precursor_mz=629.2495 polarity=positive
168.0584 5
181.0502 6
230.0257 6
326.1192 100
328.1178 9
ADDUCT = [2M+Na]+
NEUTRAL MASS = 303.1293
FORMULA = C17H21NO2S
FRAGMENTS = 326.1192 C17H21NNaO2S+; 230.0257 C10H9NNaO2S+; 168.0584 C7H13NaOS+
RDBE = 8
SMILES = O=S(Cc1coc(-c2ccccc2)n1)CC1CCCCC1
INSTRUMENT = Bruker timsTOF Pro 2
COLLISION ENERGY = 40 eV
CCS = 248.3
